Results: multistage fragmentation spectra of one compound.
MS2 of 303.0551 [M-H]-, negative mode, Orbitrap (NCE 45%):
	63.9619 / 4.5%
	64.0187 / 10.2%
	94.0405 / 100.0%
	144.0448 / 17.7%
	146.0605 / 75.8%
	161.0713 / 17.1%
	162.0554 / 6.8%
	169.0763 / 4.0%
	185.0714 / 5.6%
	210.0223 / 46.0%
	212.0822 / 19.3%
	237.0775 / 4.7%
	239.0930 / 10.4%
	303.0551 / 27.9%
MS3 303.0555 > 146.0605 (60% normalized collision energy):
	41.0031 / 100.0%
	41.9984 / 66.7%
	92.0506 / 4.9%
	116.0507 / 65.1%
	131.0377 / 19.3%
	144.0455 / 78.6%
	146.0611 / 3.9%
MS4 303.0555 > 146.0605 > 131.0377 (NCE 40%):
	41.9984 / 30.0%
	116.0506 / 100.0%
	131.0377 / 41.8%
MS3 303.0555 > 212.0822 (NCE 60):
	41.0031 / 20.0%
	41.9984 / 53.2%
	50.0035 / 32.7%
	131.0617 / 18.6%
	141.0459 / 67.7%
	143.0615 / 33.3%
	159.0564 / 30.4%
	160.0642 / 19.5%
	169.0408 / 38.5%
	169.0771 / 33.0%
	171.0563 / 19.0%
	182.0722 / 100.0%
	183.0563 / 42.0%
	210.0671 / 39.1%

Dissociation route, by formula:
C13H11N4O3S- -(C4H3N3O2S)-> C9H8NO- -(CH3)-> C8H5NO-
1. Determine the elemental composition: C13H12N4O3S
2. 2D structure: O=C1CCc2cc(S(=O)(=O)Nc3cccnn3)ccc2N1
